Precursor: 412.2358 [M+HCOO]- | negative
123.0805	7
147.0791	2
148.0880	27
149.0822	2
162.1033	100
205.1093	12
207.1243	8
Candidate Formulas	C18H38FNOS2 (-0.8 ppm), C21H29N5O (+1.1 ppm), C17H34FNO6 (+1.6 ppm), C19H39Cl2NO (-8.9 ppm); 23 CHNOPSFCl formulas within 10 ppm
Formula	C21H29N5O
Fragments	207.1243 C10H15N4O-, 205.1093 C10H13N4O-, 162.1033 C9H12N3-, 148.0880 C8H10N3-
Smiles	CCC1(c2ccccc2)CN(C(=O)NC2CCc3nnc(C(C)C)n3C2)C1
Name	3-ethyl-3-phenyl-N-[3-(propan-2-yl)-5H,6H,7H,8H-[1,2,4]triazolo[4,3-a]pyridin-6-yl]azetidine-1-carboxamide
Instrument	Bruker timsTOF Pro 2
Collision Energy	60 eV
Ccs	211.8
